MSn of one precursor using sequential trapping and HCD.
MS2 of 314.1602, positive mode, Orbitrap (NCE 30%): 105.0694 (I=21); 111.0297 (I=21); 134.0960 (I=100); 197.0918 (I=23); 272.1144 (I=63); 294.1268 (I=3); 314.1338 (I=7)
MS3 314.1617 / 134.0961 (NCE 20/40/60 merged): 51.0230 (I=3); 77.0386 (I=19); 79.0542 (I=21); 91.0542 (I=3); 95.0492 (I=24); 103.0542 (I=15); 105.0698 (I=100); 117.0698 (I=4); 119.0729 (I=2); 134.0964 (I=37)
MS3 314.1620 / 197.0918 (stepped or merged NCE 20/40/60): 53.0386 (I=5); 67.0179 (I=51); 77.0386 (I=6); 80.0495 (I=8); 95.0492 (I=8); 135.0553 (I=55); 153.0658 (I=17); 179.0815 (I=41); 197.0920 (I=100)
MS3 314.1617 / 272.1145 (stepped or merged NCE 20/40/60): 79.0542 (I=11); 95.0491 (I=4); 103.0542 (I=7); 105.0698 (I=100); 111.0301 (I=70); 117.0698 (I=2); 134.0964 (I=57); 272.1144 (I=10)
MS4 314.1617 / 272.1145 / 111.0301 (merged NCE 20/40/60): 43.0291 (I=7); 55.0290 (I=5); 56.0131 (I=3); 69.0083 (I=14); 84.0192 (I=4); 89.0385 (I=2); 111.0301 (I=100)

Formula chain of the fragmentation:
C16H20N5O2+, minus C7H8N4O2 gives C9H12N+
C16H20N5O2+, minus C9H9 gives C7H11N5O2+
C16H20N5O2+, minus C3H6 gives C13H14N5O2+, minus C10H11NO gives C3H3N4O+
Adduct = [M+H]+
Formula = C16H19N5O2
Smiles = CC(C)n1ncnc1N1C(=O)CN(CCc2ccccc2)C1=O
